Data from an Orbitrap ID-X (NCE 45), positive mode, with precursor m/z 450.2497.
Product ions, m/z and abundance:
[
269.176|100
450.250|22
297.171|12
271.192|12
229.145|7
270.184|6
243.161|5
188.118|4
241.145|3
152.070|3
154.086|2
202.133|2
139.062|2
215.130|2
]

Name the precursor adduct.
[M+H]+
MolecularFormula:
C25H31N5O3
Give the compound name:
1-{2,3-DIETHYLPYRIDO[2,3-B]PYRAZIN-7-YL}-N-(2,4-DIMETHOXYPHENYL)PIPERIDINE-3-CARBOXAMIDE
Propose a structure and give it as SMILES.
C(C)c1nc2cc(N3CCCC(C(=O)Nc4ccc(OC)cc4OC)C3)cnc2nc1CC
